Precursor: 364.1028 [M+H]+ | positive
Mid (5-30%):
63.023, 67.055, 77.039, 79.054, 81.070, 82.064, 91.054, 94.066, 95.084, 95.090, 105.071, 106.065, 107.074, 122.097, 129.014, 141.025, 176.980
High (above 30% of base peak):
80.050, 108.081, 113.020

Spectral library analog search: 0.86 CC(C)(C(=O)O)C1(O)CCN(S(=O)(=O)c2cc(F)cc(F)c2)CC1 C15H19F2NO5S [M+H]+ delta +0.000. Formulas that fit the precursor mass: C15H19F2NO5S (+0.9 ppm), C11H10F5N9 (-6.6 ppm), C9H17F4N7S2 (+8.9 ppm); 105 CHNOPSFCl formulas within 10 ppm. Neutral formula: C15H19F2NO5S. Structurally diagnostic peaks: 77.039 = phenyl. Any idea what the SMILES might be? OC1(C(C)(C)C(=O)O)CCN(S(=O)(=O)c2cccc(F)c2F)CC1. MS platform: Bruker timsTOF Pro 2. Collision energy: 60 eV. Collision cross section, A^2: 175.2.
